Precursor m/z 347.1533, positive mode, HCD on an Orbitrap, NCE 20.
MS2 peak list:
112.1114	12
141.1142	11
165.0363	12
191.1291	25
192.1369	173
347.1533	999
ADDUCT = [M+H]+
FORMULA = C17H22N4O2S
FRAGMENTS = 192.1369 C10H16N4+
SMILES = Cc1ccc(S(=O)(=O)Nc2c(C)nc(N3CCCC3)nc2C)cc1
